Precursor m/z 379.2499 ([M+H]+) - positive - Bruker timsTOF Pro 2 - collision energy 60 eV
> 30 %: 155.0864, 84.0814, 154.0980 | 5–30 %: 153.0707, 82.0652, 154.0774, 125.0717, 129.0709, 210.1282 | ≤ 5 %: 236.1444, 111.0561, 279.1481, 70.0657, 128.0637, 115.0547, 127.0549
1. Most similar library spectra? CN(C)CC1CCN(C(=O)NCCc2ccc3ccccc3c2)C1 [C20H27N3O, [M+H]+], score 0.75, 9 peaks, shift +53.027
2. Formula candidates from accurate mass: C23H30N4O (+1.8 ppm), C21H35N2O2P (-2.6 ppm), C15H34N6O3S (+3.5 ppm), C16H27FN10 (+5.8 ppm), C21H40Cl2O (-7.9 ppm); 29 CHNOPSFCl formulas within 10 ppm
3. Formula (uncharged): C23H30N4O
4. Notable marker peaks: 84.0814 = tetrahydropyridinium (piperidine type)
5. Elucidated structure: O=C1NC2CN(CCc3ccc4ccccc4c3)CCC2N1C1CCNCC1
